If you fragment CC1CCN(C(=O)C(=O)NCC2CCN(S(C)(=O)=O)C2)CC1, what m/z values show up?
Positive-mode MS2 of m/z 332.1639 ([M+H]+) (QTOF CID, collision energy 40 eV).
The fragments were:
126.092: 1.00 "C7H12NO+", 83.086: 0.39 "C6H11+", 100.112: 0.20 "C6H14N+", 84.081: 0.18 "C5H10N+",
162.059: 0.08 "C6H12NO2S+", 160.043: 0.07 "C6H10NO2S+", 97.065: 0.07 "C6H9O+", 98.096: 0.04 "C6H12N+",
82.065: 0.04 "C5H8N+", 180.137: 0.03, 108.012: 0.03 "C2H6NO2S+"
